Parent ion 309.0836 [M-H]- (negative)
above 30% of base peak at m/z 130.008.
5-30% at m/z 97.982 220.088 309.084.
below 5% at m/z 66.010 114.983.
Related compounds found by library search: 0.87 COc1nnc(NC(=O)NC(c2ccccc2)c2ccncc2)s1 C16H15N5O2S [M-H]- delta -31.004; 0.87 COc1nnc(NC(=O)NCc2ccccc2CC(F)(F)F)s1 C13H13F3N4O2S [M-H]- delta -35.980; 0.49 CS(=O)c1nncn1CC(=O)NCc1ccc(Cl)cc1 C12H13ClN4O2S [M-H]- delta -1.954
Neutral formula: C13H15FN4O2S
What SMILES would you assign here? COc1nnc(NC(=O)NC(C)(C)c2cccc(F)c2)s1
Which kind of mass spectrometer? Bruker timsTOF Pro 2
Which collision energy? 20 eV
Collision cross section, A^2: 184.4
